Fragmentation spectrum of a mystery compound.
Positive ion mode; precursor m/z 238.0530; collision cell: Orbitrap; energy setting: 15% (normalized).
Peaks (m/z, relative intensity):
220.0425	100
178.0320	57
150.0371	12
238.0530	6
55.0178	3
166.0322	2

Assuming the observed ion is [M+H]+, M is 238.0530 - 1.0073 = 237.0457 Da.
Filtering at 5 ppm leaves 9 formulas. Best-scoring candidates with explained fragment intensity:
C11H11NO3S -1.0 ppm, 100%
C5H10F3NO6 -1.3 ppm, 90%
C9H5F2N5O -2.1 ppm, 59%
C6H12ClN5OS +2.6 ppm, 3%
C8H9F2NO5 +3.6 ppm, 2%
Peak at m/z 150.0371: consistent with C8H8NS+ from C11H11NO3S, impossible for C5H10F3NO6.
Selected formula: C11H11NO3S (error -1.0 ppm, RDBE 7).
Fragment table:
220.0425 C11H10NO2S+, loss of water (H2O)
178.0320 C9H8NOS+, loss of acetic acid (C2H4O2)
150.0371 C8H8NS+, loss of C3H4O3
The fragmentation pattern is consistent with N1(CCC(=O)O)C(=O)CSc2ccccc21, formula C11H11NO3S.
